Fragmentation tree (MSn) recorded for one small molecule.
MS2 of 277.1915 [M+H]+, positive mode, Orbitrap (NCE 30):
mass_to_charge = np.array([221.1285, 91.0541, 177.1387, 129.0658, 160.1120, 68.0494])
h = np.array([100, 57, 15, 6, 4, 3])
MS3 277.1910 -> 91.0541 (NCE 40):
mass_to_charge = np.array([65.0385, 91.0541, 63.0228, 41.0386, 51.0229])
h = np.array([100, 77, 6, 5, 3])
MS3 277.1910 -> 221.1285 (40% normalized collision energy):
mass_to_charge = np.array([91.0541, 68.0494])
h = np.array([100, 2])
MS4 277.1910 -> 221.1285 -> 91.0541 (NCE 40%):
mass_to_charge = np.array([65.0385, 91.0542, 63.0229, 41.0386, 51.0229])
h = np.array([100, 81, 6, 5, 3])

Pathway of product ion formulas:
C16H25N2O2+ -(C9H18N2O2)-> C7H7+
C16H25N2O2+ -(C4H8)-> C12H17N2O2+ -(C5H10N2O2)-> C7H7+
{"formula": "C16H24N2O2", "smiles": "CC(C)(C)OC(=O)NC1CCN(Cc2ccccc2)C1"}
